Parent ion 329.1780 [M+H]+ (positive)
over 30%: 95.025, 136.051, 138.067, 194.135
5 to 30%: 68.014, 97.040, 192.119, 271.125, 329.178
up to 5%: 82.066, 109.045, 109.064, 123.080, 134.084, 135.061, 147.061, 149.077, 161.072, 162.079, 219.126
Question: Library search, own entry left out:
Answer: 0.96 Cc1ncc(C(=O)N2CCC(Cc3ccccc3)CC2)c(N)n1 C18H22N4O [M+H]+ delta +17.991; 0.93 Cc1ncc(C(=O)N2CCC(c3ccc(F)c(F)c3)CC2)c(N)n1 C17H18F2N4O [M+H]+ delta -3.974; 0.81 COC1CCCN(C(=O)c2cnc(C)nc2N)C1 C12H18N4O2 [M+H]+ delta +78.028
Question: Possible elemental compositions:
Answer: C18H21FN4O (+2.4 ppm), C10H25FN6O3S (+4.4 ppm), C14H27ClF2N2O2 (-6.7 ppm), C15H27F3O2S (+7.1 ppm), C12H26ClFN4O3 (+9.1 ppm); 40 CHNOPSFCl formulas within 10 ppm
Question: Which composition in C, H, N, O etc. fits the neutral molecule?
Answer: C18H21FN4O
Question: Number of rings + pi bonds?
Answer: 10
Question: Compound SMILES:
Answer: Cc1ncc(C(=O)N2CCC(Cc3cccc(F)c3)CC2)c(N)n1
Question: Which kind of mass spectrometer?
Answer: Bruker timsTOF Pro 2
Question: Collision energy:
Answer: 40 eV
Question: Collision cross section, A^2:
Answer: 185.5
